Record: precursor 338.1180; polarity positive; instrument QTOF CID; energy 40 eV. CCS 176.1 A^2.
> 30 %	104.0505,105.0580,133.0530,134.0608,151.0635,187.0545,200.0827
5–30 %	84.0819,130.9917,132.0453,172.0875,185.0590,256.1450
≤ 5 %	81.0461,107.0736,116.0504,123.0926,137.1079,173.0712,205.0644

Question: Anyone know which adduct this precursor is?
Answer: [M+H]+
Question: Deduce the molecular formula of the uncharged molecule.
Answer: C15H19N3O4S
Question: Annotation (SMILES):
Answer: CC(C)Cn1cnc(S(=O)(=O)N(C)c2ccccc2C(=O)O)c1
